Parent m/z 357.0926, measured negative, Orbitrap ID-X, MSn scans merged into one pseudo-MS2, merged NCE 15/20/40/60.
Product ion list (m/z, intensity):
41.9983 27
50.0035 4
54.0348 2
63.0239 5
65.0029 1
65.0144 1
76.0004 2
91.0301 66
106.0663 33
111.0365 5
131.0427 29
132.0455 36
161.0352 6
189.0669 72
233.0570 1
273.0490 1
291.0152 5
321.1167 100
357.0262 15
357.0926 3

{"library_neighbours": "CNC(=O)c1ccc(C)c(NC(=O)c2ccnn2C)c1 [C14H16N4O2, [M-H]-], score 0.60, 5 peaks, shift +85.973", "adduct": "[M+Cl]-", "neutral_mass": "322.1241", "candidate_formulas": "C14H20F2O6 (+1.3 ppm), C20H19ClN2 (-1.5 ppm), C10H19FN6O3S (+2.7 ppm), C15H16F2N4O2 (-2.9 ppm), C9H21ClF2N4O4 (+3.9 ppm); 25 CHNOPSFCl formulas within 5 ppm", "formula": "C15H16F2N4O2", "neutral_losses": "ClH (hydrogen chloride) to 321.1167", "smiles": "CNC(=O)c1ccc(C)c(NC(=O)c2cn(C)nc2C(F)F)c1"}
